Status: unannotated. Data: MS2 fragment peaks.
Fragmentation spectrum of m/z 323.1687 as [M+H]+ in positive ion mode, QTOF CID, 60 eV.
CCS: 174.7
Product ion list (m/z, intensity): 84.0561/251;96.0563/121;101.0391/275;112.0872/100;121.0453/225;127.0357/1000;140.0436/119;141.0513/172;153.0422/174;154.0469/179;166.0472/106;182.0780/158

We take [M+H]+, so the intact neutral weighs 323.1687 - 1.0073 = 322.1614 Da.
For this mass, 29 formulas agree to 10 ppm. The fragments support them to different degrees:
C11H18N10O2 0.0 ppm, 80%
C11H26N6OS2 +1.5 ppm, 77%
C16H20F2N4O +2.8 ppm, 94%
C9H17F3N10 +7.6 ppm, 81%
The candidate C16H20F2N4O wins on explained fragment intensity; error +2.8 ppm, RDBE 8.
Assign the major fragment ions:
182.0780 C10H10F2N+, loss of C6H11N3O
154.0469 C8H6F2N+, loss of C8H15N3O
141.0513 C8H7F2+, loss of C8H14N4O
127.0357 C7H5F2+, loss of C9H16N4O
121.0453 C8H6F+, loss of C8H15FN4O
101.0391 C8H5+, loss of C8H16F2N4O
84.0561 C3H6N3+, loss of C13H15F2NO
Identified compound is 2-(2,4-difluorophenyl)-4-[(1-ethyl-4-methyl-1H-1,2,3-triazol-5-yl)methyl]morpholine; C16H20F2N4O; c1(CN2CCOC(c3ccc(F)cc3F)C2)c(C)nnn1CC
